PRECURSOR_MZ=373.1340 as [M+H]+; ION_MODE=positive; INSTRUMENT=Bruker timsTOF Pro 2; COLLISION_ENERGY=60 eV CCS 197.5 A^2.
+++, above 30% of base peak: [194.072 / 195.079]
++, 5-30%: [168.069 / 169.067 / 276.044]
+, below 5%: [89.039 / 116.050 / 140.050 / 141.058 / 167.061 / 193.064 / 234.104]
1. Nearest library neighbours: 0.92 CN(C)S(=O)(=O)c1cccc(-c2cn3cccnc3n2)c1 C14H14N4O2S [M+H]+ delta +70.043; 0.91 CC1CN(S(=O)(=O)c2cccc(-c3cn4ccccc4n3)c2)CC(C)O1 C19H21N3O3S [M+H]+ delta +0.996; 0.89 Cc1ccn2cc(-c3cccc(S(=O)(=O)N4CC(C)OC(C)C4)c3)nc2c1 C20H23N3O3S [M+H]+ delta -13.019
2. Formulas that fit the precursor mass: C18H17F5N2O (+1.7 ppm), C12H19F3N4O6 (+2.8 ppm), C18H20N4O3S (+3.0 ppm), C10H24N6O5S2 (+4.7 ppm), C12H22ClF5N2O3 (+7.6 ppm); 113 CHNOPSFCl formulas within 10 ppm
3. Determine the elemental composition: C18H20N4O3S
4. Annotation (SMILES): CC1CN(S(=O)(=O)c2cccc(-c3cn4cccnc4n3)c2)CC(C)O1
